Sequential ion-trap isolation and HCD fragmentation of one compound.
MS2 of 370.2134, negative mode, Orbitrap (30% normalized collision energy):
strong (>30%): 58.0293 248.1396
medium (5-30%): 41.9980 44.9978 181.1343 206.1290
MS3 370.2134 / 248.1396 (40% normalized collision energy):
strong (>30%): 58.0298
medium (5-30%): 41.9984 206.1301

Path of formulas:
C21H28N3O3-, minus C8H10O gives C13H18N3O2-
adduct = [M-H]-
formula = C21H29N3O3
smiles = C1CNCCC12OC1(CNC(C)=O)CC2(C(=O)NCCc2ccccc2)C1
